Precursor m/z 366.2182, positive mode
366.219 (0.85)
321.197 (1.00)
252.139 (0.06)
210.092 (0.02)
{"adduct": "[M+H]+", "candidate_formulas": "C14H29ClFN7O (+0.8 ppm), C22H27N3O2 (+1.6 ppm), C14H31N5O4S (+3.4 ppm); 35 CHNOPSFCl formulas within 10 ppm", "formula": "C22H27N3O2", "smiles": "CC(C)(C(=O)Nc1cccc(CN2CCCC2C(N)=O)c1)c1ccccc1", "name": "1-{[3-(2-methyl-2-phenylpropanamido)phenyl]methyl}pyrrolidine-2-carboxamide", "instrument": "Bruker timsTOF Pro 2", "collision_energy": "20 eV", "ccs": "191.6"}
